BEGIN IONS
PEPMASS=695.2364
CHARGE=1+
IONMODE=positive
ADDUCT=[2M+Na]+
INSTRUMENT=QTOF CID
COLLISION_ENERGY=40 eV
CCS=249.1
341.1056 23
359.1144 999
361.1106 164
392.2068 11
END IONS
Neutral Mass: 336.1241
Formula: C17H21ClN2O3
